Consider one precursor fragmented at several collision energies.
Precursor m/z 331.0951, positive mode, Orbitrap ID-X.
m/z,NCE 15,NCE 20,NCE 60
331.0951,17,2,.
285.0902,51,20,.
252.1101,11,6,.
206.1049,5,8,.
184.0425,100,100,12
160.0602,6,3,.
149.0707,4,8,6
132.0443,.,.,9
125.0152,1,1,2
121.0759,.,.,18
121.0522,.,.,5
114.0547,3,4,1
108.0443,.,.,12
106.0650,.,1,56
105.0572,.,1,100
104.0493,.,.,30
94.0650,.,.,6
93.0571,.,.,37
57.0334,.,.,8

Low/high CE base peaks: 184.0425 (C8H10NO2S+) / 105.0572 (C7H7N+).
ADDUCT: [M+H]+
FORMULA: C13H18N2O6S
SMILES: COC(C)(C(=O)O)C(=O)NCc1ccccc1NS(C)(=O)=O
